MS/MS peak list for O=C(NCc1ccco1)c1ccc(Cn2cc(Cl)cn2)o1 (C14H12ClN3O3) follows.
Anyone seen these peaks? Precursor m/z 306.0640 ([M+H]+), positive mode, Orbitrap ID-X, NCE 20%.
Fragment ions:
m/z = 81.033, 122.023, 124.039, 136.039, 147.044, 161.059, 176.071, 201.033, 204.065, 228.035
norm. int. = 999, 128, 43, 30, 188, 41, 63, 130, 412, 39
